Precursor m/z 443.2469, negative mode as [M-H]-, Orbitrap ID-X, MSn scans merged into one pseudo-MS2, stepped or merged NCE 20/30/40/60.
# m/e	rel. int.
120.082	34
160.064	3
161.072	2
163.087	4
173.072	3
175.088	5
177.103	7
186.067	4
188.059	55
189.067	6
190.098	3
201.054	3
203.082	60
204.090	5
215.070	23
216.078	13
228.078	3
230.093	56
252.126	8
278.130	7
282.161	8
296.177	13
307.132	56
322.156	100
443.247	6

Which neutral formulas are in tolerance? C17H41N4O5PS (+1.5 ppm), C18H34FN8O2P (+3.5 ppm), C27H32N4O2 (+3.7 ppm), C20H42Cl2N2O4 (+4.5 ppm), C21H39F3O4S (+4.6 ppm); 52 CHNOPSFCl formulas within 5 ppm
Deduce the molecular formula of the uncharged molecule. C27H32N4O2
Connectivity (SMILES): Cc1ccc(NC(=O)Cn2c(C(C)C)nc3c(c2=O)CN(Cc2ccccc2)CC3)cc1C
